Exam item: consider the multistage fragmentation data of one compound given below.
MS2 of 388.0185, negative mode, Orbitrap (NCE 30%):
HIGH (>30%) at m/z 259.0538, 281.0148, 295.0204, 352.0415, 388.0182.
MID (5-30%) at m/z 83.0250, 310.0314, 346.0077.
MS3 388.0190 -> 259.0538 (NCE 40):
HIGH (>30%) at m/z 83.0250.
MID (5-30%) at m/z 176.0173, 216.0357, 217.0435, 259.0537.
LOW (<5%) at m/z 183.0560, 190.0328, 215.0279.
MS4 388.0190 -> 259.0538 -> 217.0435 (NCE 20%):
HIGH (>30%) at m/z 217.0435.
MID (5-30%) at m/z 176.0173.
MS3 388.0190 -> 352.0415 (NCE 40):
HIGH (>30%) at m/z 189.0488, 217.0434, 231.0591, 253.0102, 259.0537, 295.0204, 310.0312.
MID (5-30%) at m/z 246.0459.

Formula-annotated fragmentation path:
C14H15ClN3O4S2- -(ClH)-> C14H14N3O4S2-
1. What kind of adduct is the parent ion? [M-H]-
2. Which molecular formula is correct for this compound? C14H16ClN3O4S2
3. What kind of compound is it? Benzenoids > Benzene and substituted derivatives > Benzenesulfonamides
4. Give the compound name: PIK-93
5. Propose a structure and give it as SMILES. CC(=O)Nc1nc(C)c(-c2ccc(Cl)c(S(=O)(=O)NCCO)c2)s1
